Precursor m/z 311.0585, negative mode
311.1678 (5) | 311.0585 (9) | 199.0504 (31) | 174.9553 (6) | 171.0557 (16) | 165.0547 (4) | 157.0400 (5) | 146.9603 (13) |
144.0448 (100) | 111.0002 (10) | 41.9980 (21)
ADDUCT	[M-H]-
FORMULA	C17H13ClN2O2
PRECURSOR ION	C17H12ClN2O2-
FRAGMENTS	199.0504 C11H7N2O2-; 171.0557 C10H7N2O-; 144.0448 C9H6NO-; 111.0002 C6H4Cl-; 41.9980 CNO-
SMILES	O=C(NCc1cncc(-c2ccco2)c1)c1cccc(Cl)c1
INSTRUMENT	Orbitrap ID-X
COLLISION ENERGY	NCE 45%
